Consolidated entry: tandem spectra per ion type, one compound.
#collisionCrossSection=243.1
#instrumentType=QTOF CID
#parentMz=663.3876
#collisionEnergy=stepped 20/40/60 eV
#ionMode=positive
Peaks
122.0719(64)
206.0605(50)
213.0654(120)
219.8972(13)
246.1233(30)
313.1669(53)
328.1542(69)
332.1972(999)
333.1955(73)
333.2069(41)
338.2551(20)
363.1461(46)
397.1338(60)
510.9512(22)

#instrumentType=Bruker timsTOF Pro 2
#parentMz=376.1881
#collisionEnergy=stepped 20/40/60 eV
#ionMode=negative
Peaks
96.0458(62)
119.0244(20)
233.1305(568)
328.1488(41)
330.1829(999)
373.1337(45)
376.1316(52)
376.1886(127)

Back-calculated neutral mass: 331.1902 from 663.3876 as [2M+H]+; 331.1899 from 376.1881 as [M+HCOO]-.
- From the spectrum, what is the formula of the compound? C18H25N3O3
- Top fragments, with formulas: from the [M+HCOO]- precursor, 330.1829 C18H24N3O3-, 233.1305 C13H17N2O2-, 96.0458 C5H6NO-
- Give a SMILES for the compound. COc1ccc(C2(CNC(=O)NC3CC(=O)N(C)C3)CCC2)cc1
